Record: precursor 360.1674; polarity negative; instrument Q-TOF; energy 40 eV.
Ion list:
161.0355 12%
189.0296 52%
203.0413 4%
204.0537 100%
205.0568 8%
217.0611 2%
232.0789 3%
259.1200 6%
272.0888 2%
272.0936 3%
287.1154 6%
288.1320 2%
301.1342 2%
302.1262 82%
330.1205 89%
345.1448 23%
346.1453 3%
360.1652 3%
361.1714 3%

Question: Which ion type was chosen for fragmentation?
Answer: [M-H]-
Question: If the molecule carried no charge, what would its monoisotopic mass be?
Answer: 361.1750
Question: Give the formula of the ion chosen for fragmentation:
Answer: C17H22N5O4-
Question: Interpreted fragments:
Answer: 345.1448 C16H19N5O4-, 330.1205 C15H16N5O4-, 302.1262 C14H16N5O3-, 189.0296 C9H5N2O3-, 161.0355 C8H5N2O2-
Question: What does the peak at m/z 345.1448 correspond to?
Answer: C16H19N5O4-
Question: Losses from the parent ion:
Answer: CH3 (a methyl radical) to 345.1448
Question: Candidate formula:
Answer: C17H23N5O4
Question: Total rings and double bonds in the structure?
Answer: 9
Question: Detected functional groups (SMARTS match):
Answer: amide; methoxy; tertiary amine; benzene ring; piperazine; pyrimidine
Question: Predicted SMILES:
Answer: COc1cc2nc(CN3CCN(CC(N)=O)CC3)[nH]c(=O)c2cc1OC
